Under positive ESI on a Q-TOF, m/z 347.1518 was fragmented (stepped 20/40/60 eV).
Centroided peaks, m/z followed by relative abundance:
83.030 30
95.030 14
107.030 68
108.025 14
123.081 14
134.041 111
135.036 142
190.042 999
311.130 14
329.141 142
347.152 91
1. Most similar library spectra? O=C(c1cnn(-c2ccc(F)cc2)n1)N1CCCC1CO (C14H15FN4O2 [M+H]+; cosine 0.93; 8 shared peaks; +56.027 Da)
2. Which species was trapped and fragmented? [M+H]+
3. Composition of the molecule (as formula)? C17H19FN4O3
4. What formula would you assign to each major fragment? 329.141 C17H18FN4O2+; 190.042 C9H5FN3O+
5. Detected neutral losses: H2O (water) to 329.141
6. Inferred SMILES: O=C(O)CCC1CCCCN1C(=O)c1cnn(-c2ccc(F)cc2)n1
